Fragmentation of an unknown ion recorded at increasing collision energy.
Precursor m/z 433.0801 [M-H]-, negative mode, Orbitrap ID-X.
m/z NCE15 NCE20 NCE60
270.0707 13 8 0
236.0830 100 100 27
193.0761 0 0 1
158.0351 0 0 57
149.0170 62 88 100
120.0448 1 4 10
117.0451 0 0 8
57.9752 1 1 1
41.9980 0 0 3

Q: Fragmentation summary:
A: 270.0707 C14H12N3OS-, 149.0170 C7H5N2S-
Q: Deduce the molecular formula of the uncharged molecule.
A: C22H18N4O2S2
Q: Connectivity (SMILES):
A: O=C(NC(=S)Nc1ccccc1NC(=S)NC(=O)c1ccccc1)c1ccccc1
Q: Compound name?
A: N-[[2-(benzoylcarbamothioylamino)phenyl]carbamothioyl]benzamide
